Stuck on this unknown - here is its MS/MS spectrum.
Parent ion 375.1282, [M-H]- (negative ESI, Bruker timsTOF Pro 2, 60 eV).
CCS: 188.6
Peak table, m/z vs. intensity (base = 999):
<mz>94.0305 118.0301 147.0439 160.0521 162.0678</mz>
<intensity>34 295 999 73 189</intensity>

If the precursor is [M-H]-, then M = 375.1282 + 1.0073 = 376.1355 Da.
Accurate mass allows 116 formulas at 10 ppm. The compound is C18H18F2N4O3 (+2.1 ppm, 11 rings plus double bonds).
What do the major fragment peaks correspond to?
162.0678 C8H8N3O-, loss of C10H9F2NO2
160.0521 C8H6N3O-, loss of C10H11F2NO2
147.0439 C9H7O2-, loss of C9H10F2N4O
118.0301 C7H4NO-, loss of C11H13F2N3O2
Cleaved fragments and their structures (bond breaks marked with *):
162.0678 *Nc1cc(-c2ccco2)nn1C
160.0521 *Nc1cc(-c2ccco2)nn1C
118.0301 *NCc1cccc(O*)c1
In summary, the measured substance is Cn1nc(-c2ccco2)cc1NC(=O)NCc1cccc(OCC(F)F)c1, of composition C18H18F2N4O3.
